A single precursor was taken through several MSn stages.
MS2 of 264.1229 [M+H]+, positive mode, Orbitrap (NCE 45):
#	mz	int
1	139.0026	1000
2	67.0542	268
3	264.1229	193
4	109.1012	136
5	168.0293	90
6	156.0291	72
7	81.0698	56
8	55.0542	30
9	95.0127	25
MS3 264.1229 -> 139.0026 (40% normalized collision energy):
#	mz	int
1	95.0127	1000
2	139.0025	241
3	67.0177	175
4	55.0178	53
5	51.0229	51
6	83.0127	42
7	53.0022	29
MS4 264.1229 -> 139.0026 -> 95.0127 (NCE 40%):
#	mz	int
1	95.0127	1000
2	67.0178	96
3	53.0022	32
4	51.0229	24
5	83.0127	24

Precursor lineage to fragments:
C14H18NO4+ -(C8H15N)-> C6H3O4+ -(CO2)-> C5H3O2+
Write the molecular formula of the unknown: C14H17NO4
Proposed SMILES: OC(=O)c1ccc(C(=O)N2CC3CCCCC3C2)o1
